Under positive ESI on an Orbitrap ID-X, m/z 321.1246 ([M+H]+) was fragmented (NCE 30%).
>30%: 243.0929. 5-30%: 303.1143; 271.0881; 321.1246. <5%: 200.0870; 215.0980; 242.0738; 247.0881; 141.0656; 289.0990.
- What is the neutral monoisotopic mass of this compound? 320.1172
- formula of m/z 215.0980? C13H12FN2+
- What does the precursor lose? H2O (water) to 303.1143
- So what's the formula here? C16H17FN2O4
- Name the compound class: Benzene and substituted derivatives / Halobenzenes
- Groups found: ester; alcohol; methoxy; benzene ring; pyrazole; aryl fluoride
- Structure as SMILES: c12[nH][nH]c(=O)c1C(c1cccc(F)c1)C(C(=O)OC)C(C)(O)C2
- Name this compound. methyl 4-(3-fluorophenyl)-3,6-dihydroxy-6-methyl-4,5,6,7-tetrahydro-1H-indazole-5-carboxylate
